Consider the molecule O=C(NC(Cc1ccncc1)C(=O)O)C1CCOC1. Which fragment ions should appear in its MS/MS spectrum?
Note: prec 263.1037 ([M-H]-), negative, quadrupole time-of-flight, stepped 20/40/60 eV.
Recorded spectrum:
m/z 78.0342 (I=0.153); m/z 84.0444 (I=0.076); m/z 92.0498 (I=0.833); m/z 104.0496 (I=0.501); m/z 114.0556 (I=0.304); m/z 148.0401 (I=1.000); m/z 165.0665 (I=0.100); m/z 263.1030 (I=0.698).
